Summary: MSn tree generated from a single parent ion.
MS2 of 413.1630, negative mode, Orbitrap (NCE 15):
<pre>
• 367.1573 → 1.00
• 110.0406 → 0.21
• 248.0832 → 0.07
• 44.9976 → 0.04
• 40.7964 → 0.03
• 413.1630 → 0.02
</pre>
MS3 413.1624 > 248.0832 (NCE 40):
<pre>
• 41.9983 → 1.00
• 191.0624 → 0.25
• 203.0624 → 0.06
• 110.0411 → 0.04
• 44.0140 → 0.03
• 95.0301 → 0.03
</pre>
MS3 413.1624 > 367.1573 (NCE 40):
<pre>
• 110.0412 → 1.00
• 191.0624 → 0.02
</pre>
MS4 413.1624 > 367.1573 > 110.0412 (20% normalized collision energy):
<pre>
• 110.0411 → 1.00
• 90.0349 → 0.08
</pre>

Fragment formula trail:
C21H22FN4O4- -(CH2O2)-> C20H20FN4O2- -(C14H15N3O2)-> C6H5FN-
Question: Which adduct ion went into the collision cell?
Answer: [M+HCOO]-
Question: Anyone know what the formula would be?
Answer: C20H21FN4O2
Question: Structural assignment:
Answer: O=C(Nc1ccc(F)cc1)NC1CCN(C(=O)N2CCc3ccccc32)C1
